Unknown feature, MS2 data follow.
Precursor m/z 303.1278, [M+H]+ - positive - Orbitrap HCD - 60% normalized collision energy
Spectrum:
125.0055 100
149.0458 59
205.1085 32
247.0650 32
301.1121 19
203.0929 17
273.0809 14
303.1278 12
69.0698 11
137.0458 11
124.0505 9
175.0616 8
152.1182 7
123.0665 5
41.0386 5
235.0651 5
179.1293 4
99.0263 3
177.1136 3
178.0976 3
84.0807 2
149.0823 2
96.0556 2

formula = C15H18N4OS
smiles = c1nc(N2CCCCC2)ncc1NC(=O)c1sccc1C
name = 3-METHYL-N-[2-(PIPERIDIN-1-YL)PYRIMIDIN-5-YL]THIOPHENE-2-CARBOXAMIDE
